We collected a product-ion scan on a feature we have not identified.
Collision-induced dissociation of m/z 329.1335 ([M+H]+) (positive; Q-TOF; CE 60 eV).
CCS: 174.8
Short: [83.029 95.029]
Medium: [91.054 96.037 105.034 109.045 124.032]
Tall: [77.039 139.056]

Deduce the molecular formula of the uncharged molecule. C15H21FN2O3S. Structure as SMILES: COc1ccc(CN2CCC(S(=O)(=O)NC3CC3)C2)cc1F.
